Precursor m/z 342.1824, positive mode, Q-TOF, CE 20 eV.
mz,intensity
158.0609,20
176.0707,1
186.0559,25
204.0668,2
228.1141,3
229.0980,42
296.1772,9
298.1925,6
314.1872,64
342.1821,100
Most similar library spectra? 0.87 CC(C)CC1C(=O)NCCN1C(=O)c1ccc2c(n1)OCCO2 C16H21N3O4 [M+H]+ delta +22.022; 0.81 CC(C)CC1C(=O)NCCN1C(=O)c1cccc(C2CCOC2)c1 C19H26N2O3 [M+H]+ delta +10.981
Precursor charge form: [M+H]+
Neutral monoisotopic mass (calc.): 341.1739
Neutral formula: C19H23N3O3
Which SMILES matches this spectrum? COc1ccc2nc(C(=O)N3CCNC(=O)C3CC(C)C)ccc2c1
